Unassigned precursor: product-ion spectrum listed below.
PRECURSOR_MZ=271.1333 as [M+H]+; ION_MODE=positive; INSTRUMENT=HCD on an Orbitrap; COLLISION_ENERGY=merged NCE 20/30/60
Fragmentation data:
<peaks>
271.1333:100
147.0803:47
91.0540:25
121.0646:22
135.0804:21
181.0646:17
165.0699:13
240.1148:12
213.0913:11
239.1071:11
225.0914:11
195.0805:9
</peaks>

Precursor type [M+H]+; M(neutral) = 271.1333 - 1.0073 = 270.1260 Da.
Candidates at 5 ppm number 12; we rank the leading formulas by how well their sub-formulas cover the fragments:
C17H18O3 +1.6 ppm, 100%
C12H19ClN4O +4.8 ppm, 88%
C7H16F2N6O3 +3.1 ppm, 87%
C10H18N6OS -1.0 ppm, 80%
C8H20FN4O3P +1.2 ppm, 76%
Fragment-based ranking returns C17H18O3; error = +1.6 ppm, RDBE = 9.
Can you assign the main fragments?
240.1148 C16H16O2+, loss of CH3O
239.1071 C16H15O2+, loss of methanol (CH4O)
225.0914 C15H13O2+, loss of C2H6O
213.0913 C14H13O2+, loss of C3H6O
195.0805 C14H11O+, loss of C3H8O2
147.0803 C10H11O+, loss of C7H8O2
135.0804 C9H11O+, loss of C8H8O2
121.0646 C8H9O+, loss of C9H10O2
91.0540 C7H7+, loss of C10H12O3; benzyl/tropylium
Observed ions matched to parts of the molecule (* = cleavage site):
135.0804 *C=Cc1ccc(OC)cc1
121.0646 *C=Cc1ccc(O*)cc1
What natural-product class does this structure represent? Shikimates and Phenylpropanoids > Stilbenoids > Monomeric stilbenes
Known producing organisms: Virola elongata, Streptomyces avermitilis
Answer: C17H18O3, COc1ccc(C=Cc2cc(OC)cc(OC)c2)cc1
